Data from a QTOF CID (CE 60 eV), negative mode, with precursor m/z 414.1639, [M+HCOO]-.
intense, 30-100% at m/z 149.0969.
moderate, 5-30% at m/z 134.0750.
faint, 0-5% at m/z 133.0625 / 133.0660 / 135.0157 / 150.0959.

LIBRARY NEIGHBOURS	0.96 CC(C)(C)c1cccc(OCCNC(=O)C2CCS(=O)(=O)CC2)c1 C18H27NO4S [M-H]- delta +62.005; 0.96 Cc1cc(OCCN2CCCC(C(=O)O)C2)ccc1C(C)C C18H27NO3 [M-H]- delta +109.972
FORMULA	C18H22F3N3O2
SMILES	c1cc(OCCNC(=O)Cn2ccc(C(F)(F)F)n2)ccc1C(C)(C)C
NAME	N-[2-(4-tert-butylphenoxy)ethyl]-2-[3-(trifluoromethyl)-1H-pyrazol-1-yl]acetamide
